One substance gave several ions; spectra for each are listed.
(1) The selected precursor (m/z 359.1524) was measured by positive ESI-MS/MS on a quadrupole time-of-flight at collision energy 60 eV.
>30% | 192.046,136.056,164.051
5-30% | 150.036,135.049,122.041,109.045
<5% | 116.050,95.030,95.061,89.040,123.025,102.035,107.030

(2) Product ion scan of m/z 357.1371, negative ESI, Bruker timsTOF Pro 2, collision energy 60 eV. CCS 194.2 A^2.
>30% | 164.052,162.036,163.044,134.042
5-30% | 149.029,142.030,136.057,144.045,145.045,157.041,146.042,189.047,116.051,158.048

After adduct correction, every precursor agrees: 358.1451 from 359.1524 as [M+H]+; 358.1444 from 357.1371 as [M-H]-.
Q: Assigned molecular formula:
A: C18H19FN4O3
Q: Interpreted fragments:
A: from the [M-H]- precursor, 164.052 C9H7FNO-; 162.036 C9H5FNO-; 142.030 C9H4NO-; 136.057 C8H7FN-; 134.042 C8H5FN-
Q: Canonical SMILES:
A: Cn1cc(C2OCCC2NC(=O)c2cc3c(cc2F)NC(=O)CC3)cn1
